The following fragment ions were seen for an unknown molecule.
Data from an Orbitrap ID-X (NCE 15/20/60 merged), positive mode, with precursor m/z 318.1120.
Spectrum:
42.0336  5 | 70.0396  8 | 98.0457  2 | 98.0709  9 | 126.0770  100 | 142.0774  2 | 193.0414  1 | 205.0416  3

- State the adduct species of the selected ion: [M+H]+
- Formula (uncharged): C15H16ClN5O
- Canonical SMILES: CCn1nnc(NCc2ccc(-c3cccc(Cl)c3C)o2)n1
